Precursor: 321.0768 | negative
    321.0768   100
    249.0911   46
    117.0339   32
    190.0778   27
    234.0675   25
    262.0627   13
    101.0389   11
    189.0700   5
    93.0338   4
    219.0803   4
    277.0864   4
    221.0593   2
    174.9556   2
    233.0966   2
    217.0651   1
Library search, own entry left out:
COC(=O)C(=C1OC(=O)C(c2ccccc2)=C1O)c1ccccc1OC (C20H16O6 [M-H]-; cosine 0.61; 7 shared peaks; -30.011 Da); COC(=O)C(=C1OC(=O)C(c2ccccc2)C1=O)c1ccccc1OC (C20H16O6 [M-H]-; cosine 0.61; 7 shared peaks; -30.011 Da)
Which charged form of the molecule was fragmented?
[M-H]-
Uncharged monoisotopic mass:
322.0841
So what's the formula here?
C19H14O5
What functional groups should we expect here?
ester, lactone, methoxy, benzene ring
Resolved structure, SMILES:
COC(=O)C(=C1OC(=O)C(c2ccccc2)=C1O)c1ccccc1
What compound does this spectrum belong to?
vulpinic acid
Which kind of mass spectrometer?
Orbitrap ID-X
CE:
NCE 20/45/60 merged
